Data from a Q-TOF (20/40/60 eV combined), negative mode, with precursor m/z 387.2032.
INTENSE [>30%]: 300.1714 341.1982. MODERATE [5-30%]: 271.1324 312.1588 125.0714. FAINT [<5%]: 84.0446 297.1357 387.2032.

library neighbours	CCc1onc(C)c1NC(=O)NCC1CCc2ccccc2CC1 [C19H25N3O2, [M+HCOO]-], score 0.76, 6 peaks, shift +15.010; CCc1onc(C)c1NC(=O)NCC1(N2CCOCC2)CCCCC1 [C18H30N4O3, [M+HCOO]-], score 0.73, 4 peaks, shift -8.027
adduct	[M+HCOO]-
candidate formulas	C15H31FO7 (-1.1 ppm), C19H26N4O2 (-1.7 ppm), C16H27FN4O3 (-5.0 ppm), C15H22N10 (+6.2 ppm), C13H28F2N4O4 (-8.4 ppm); 33 CHNOPSFCl formulas within 10 ppm
formula	C19H26N4O2
fragments	341.1982 C19H25N4O2-, 300.1714 C17H22N3O2-, 125.0714 C6H9N2O-, 84.0446 C4H6NO-
smiles	CCc1onc(C)c1NC(=O)NCC1CN(C)CC1c1ccccc1
